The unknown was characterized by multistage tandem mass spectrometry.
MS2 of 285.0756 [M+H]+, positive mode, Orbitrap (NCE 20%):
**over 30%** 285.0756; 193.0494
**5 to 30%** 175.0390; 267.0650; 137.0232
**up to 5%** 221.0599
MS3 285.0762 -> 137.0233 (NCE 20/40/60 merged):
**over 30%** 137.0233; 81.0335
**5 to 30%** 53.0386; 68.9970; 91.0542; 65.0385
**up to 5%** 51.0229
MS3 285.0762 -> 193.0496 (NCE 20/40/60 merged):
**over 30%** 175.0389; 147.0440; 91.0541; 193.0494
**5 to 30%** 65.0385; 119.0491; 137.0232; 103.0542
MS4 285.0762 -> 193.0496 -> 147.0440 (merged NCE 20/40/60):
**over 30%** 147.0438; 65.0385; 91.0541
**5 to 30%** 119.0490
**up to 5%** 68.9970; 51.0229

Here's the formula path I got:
C16H13O5+ -(C9H8O2)-> C7H5O3+
C16H13O5+ -(C6H4O)-> C10H9O4+ -(CH2O2)-> C9H7O2+
Formula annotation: C16H12O5. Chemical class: Phenylpropanoids and polyketides / Homoisoflavonoids. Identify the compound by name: Sappanone a. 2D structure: O=C1C(=Cc2ccc(O)c(O)c2)COc2cc(O)ccc21. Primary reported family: Fabaceae.
